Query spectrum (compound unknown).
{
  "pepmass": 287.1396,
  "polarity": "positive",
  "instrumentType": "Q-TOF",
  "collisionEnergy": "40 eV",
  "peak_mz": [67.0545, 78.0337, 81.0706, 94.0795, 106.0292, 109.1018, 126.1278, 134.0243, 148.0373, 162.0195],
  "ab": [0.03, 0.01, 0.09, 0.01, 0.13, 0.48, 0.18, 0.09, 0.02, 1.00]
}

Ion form [M+H-H2O]+; neutral M computed as 287.1396 + 17.0033 = 304.1429.
29 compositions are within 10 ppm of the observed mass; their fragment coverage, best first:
C9H20N8O2S -0.3 ppm, 99%
C16H20N2O4 +1.9 ppm, 99%
C14H22F2N2OS +2.6 ppm, 88%
C8H22ClFN6O3 +1.0 ppm, 58%
C11H21ClN6O2 +4.7 ppm, 50%
Result: C16H20N2O4 (+1.9 ppm, RDBE 8). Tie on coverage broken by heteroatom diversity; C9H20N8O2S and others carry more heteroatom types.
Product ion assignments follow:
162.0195 C8H4NO3+, loss of C8H15N
126.1278 C8H16N+, loss of C8H3NO3
109.1018 C8H13+, loss of C8H6N2O3
106.0292 C6H4NO+, loss of C10H15NO2
81.0706 C6H9+, loss of C10H10N2O3
Fragment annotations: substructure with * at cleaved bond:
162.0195 *C(=O)c1cccc2oc(=O)[nH]c12
126.1278 *NCC1(*)CCC(C)CC1
109.1018 *CC1(*)CCC(C)CC1
81.0706 *CCC(C)CC*
The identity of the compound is CC1CCC(O)(CNC(=O)c2cccc3oc(=O)[nH]c23)CC1, formula C16H20N2O4.
